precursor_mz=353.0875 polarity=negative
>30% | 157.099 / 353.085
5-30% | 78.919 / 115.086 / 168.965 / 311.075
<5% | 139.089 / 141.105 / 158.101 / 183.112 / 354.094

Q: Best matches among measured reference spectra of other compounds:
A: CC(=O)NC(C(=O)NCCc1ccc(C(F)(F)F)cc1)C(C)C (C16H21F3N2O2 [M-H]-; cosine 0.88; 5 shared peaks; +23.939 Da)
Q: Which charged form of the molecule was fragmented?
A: [M-H]-
Q: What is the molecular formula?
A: C16H23BrN2O2
Q: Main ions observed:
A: 311.075 C14H20BrN2O-; 168.965 C7H6Br-; 157.099 C7H13N2O2-; 139.089 C7H11N2O-; 115.086 C5H11N2O-; 78.919 Br-
Q: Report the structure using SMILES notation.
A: CC(=O)NC(C(=O)NC(C)Cc1ccc(Br)cc1)C(C)C
Q: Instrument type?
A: Bruker timsTOF Pro 2
Q: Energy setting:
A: 20 eV
Q: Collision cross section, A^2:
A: 180.0
